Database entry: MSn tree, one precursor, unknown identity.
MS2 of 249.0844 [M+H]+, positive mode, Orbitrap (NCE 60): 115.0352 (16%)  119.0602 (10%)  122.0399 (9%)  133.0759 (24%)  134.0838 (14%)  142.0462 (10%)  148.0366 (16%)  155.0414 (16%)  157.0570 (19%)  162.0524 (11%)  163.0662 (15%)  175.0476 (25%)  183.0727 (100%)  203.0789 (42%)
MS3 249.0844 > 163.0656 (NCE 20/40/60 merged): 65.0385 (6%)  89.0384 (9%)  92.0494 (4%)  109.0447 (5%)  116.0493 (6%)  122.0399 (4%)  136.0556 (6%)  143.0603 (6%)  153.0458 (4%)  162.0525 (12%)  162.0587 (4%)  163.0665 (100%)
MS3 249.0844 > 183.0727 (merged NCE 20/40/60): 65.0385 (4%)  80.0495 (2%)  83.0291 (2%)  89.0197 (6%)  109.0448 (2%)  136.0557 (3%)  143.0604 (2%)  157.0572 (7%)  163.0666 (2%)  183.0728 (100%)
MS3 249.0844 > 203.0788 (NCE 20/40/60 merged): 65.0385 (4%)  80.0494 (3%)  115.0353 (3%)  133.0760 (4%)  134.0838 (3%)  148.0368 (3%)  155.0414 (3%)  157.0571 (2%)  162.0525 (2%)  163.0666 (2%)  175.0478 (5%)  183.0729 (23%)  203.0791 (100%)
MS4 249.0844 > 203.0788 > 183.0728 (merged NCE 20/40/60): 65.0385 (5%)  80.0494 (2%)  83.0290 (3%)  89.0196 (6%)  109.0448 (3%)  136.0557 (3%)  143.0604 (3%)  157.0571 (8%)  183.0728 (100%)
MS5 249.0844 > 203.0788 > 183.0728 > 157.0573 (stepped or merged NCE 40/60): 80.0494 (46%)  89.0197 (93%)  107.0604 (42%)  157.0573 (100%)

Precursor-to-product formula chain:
C10H12F3N2O2+ -(CH4F2O2)-> C9H8FN2+
C10H12F3N2O2+ -(CH3FO2)-> C9H9F2N2+
C10H12F3N2O2+ -(CH2O2)-> C9H10F3N2+ -(FH)-> C9H9F2N2+ -(C2H2)-> C7H7F2N2+
formula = C10H11F3N2O2
smiles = CC(C(=O)O)n1nc(C(F)(F)F)c2c1CCC2
